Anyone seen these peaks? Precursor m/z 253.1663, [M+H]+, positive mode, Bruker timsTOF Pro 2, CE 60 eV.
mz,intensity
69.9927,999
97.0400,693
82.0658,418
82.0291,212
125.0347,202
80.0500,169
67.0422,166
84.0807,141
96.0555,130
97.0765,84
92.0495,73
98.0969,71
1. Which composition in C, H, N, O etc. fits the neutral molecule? C12H20N4O2
2. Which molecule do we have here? 1-(5-ethyl-1,2,4-oxadiazole-3-carbonyl)-N,N-dimethylpiperidin-3-amine
3. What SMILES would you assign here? n1oc(CC)nc1C(=O)N1CCCC(N(C)C)C1
